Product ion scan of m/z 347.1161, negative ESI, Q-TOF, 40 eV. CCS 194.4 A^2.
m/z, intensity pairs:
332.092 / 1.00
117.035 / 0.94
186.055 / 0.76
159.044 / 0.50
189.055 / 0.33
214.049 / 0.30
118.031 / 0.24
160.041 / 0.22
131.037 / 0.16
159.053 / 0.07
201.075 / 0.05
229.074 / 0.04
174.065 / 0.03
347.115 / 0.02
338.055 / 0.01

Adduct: [M-H]-
Neutral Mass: 348.1222
Precursor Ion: C19H15N4O3-
Fragments: 332.092 C18H12N4O3-, 159.044 C10H7O2-, 117.035 C8H5O-
Neutral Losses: CH3 (a methyl radical) to 332.092
Formula: C19H16N4O3
Rdbe: 14
Groups: amide; methoxy; benzene ring; furan
Name: N-{[5-(4-methoxyphenyl)-1H-1,2,4-triazol-3-yl]methyl}-1-benzofuran-2-carboxamide
Smiles: COc1ccc(-c2nc(CNC(=O)c3cc4ccccc4o3)n[nH]2)cc1
